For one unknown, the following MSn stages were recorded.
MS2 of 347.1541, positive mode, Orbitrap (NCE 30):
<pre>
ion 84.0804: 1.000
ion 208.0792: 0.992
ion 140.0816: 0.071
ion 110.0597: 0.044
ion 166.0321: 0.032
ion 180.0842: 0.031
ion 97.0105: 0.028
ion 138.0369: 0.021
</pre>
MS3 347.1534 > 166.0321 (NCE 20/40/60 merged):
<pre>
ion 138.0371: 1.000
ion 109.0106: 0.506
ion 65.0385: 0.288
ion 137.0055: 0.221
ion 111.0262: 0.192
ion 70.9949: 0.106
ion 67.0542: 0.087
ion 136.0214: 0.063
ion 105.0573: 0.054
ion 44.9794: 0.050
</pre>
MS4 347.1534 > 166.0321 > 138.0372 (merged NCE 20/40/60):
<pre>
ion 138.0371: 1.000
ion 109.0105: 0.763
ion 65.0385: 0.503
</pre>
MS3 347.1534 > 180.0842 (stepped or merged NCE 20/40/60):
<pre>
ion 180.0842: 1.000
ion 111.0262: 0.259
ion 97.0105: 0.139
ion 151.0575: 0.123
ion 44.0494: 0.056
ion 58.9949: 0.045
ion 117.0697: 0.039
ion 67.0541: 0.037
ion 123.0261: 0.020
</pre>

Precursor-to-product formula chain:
C17H23N4O2S+ -(C9H15N3O)-> C8H8NOS+ -(CO)-> C7H8NS+
C17H23N4O2S+ -(C7H9N3O2)-> C10H14NS+
ADDUCT: [M+H]+
FORMULA: C17H22N4O2S
SMILES: CN(C)c1nccnc1OC1CCCN(C(=O)Cc2cccs2)C1
